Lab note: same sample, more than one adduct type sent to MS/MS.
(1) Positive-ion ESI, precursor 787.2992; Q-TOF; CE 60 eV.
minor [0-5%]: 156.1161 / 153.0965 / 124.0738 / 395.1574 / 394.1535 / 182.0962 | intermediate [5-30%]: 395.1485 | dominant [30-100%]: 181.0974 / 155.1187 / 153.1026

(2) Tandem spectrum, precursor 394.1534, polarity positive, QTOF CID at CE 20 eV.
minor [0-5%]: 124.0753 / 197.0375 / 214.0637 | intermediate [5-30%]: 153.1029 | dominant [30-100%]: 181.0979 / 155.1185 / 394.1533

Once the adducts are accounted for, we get 393.1460 from 787.2992 as [2M+H]+; 393.1461 from 394.1534 as [M+H]+.
Elemental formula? C19H24ClN3O4. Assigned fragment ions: from the [M+H]+ precursor, 181.0979 C9H13N2O2+, 155.1185 C8H15N2O+, 153.1029 C8H13N2O+. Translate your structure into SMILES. CN1CC2C(CCCN2C(=O)NCCc2cc(Cl)c3c(c2)OCCO3)C1=O.
